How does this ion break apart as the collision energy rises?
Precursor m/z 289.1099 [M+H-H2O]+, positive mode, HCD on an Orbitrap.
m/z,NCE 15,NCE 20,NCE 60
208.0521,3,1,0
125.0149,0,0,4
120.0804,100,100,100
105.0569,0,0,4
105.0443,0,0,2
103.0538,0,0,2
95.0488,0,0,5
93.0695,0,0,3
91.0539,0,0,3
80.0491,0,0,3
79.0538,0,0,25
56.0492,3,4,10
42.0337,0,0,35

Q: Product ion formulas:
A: 120.0804 C8H10N+, 79.0538 C6H7+, 42.0337 C2H4N+
Q: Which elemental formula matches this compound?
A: C16H19ClN2O2
Q: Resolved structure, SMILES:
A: Cn1cccc1C(O)CCNC(=O)Cc1ccccc1Cl
